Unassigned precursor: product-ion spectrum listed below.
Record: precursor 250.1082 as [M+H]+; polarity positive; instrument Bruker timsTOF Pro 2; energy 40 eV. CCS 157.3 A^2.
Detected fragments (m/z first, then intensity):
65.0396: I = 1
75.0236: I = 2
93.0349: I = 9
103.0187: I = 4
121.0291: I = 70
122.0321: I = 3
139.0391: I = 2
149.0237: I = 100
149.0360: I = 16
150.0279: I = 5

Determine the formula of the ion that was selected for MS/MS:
C13H16NO4+
Fragment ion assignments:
149.0237 C8H5O3+, 121.0291 C7H5O2+, 103.0187 C7H3O+, 93.0349 C6H5O+
Composition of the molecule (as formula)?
C13H15NO4
Translate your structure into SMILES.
CC1CN(C(=O)c2ccc(C(=O)O)cc2)CCO1
